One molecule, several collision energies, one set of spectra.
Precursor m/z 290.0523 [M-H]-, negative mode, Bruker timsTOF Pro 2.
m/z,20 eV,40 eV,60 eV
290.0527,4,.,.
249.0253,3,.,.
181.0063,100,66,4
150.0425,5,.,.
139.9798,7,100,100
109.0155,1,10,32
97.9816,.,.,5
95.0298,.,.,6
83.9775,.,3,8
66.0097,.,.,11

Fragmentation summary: 181.0063 C5H3N5OS-
Best-fit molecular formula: C12H10FN5OS
Structure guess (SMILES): Cc1nn2c(SCc3cccc(F)c3)nnc2nc1O
